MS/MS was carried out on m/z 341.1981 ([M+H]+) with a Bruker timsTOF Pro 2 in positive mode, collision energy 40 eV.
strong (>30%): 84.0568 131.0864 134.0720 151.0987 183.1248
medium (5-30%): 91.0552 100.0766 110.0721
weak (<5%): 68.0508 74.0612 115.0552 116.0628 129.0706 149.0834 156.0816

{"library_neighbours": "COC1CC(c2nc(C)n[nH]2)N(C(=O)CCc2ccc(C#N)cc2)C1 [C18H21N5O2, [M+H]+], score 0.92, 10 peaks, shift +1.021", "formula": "C19H24N4O2", "diagnostic_ions": "91.0552 = benzyl/tropylium", "smiles": "COC1CC(c2nc(C)n[nH]2)N(C(=O)Cc2ccc3c(c2)CCC3)C1"}
